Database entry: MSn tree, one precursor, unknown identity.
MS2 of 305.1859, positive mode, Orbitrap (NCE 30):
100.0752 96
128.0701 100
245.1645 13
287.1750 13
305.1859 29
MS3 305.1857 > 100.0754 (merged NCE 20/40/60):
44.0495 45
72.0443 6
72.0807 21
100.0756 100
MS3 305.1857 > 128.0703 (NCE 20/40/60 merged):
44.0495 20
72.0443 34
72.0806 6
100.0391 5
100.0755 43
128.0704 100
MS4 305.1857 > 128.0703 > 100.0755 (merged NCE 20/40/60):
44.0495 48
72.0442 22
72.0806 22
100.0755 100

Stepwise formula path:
C17H25N2O3+ -(C12H15NO2)-> C5H10NO+
C17H25N2O3+ -(C11H15NO)-> C6H10NO2+ -(CO)-> C5H10NO+
Question: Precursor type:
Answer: [M+H]+
Question: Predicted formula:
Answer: C17H24N2O3
Question: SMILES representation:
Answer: CCN1CCOC(CC(=O)Nc2ccc(C(C)C)cc2)C1=O
